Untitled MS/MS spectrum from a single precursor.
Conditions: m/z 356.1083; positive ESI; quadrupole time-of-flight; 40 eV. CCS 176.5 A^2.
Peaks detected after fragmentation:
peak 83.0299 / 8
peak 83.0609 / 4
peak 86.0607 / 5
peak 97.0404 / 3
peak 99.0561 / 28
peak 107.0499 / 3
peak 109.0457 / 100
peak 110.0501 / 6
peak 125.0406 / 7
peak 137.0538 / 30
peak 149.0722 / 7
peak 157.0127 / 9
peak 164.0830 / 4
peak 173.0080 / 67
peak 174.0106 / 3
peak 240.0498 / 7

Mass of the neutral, [M+H]+ basis: 356.1083 - 1.0073 = 355.1010 Da
Accurate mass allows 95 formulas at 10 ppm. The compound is C15H18FN3O4S (+2.3 ppm, 8 rings plus double bonds).
Fragment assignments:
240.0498 C11H11FNO2S+, loss of C4H8N2O2
173.0080 C7H6FO2S+, loss of C8H13N3O2
157.0127 C7H6FOS+, loss of C8H13N3O3
109.0457 C7H6F+, loss of C8H13N3O4S; fluorobenzyl
99.0561 C4H7N2O+, loss of C11H12FNO3S
86.0607 C4H8NO+, loss of C11H11FN2O3S
83.0609 C4H7N2+, loss of C11H12FNO4S
Answer: (3R,4R)-1-(2-fluoro-6-methylbenzenesulfonyl)-4-[(1-methyl-1H-pyrazol-4-yl)oxy]pyrrolidin-3-ol; C15H18FN3O4S; Cc1cccc(F)c1S(=O)(=O)N1CC(O)C(Oc2cnn(C)c2)C1
